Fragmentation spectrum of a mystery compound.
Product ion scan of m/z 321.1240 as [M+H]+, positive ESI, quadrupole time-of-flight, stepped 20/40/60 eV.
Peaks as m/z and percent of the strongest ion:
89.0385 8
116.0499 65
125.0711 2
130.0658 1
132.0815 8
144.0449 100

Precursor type [M+H]+; M(neutral) = 321.1240 - 1.0073 = 320.1167 Da.
formula_candidates=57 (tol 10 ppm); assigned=C19H16N2O3; error=+2.0 ppm; rdbe=13
Reading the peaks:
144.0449 C9H6NO+, loss of C10H11NO2
132.0815 C9H10N+, loss of C10H7NO3
116.0499 C8H6N+, loss of C11H11NO3
89.0385 C7H5+, loss of C12H12N2O3
Portions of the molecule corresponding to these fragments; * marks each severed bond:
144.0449 *C(=O)c1cccc2cc[nH]c12
132.0815 *C1Cc2ccccc2CN1*
116.0499 *c1cccc2cc[nH]c12
The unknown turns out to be 2-(1H-indole-7-carbonyl)-1,2,3,4-tetrahydroisoquinoline-3-carboxylic acid; its formula is C19H16N2O3 and its SMILES is O=C(O)C1Cc2ccccc2CN1C(=O)c1cccc2cc[nH]c12.
